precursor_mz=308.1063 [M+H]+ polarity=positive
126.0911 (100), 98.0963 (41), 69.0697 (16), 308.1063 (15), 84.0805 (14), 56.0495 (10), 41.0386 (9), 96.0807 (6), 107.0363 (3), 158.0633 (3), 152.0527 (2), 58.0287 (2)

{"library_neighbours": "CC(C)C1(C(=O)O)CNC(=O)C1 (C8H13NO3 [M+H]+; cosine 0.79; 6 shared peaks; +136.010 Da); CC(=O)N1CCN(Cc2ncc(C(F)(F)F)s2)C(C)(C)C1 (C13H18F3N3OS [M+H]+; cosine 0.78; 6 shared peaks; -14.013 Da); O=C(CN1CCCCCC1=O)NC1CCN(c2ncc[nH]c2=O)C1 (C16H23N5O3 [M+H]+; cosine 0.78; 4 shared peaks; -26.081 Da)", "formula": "C14H17N3O3S", "smiles": "Cc1occc1-c1nnc(SCC2CCCN(C)C2=O)o1", "instrument": "Orbitrap ID-X, MSn scans merged into one pseudo-MS2", "collision_energy": "merged NCE 15/20/30/40/60"}
